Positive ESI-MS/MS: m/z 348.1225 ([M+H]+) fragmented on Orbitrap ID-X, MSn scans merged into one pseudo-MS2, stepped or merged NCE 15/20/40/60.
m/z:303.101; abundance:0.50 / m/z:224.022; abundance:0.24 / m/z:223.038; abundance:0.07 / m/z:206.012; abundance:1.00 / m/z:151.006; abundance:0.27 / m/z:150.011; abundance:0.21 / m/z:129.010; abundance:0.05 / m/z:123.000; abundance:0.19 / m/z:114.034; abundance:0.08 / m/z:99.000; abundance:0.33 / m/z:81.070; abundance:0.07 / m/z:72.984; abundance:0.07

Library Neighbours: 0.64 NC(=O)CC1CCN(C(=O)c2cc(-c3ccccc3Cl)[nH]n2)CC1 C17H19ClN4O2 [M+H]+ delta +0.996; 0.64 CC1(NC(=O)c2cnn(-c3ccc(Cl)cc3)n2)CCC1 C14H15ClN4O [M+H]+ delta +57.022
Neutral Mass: 347.1149
Formula: C16H18ClN5O2
Precursor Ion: C16H19ClN5O2+
Groups: amide; benzene ring; aryl chloride
Smiles: NC(=O)C1(NC(=O)c2cnn(-c3ccc(Cl)cc3)n2)CCCCC1
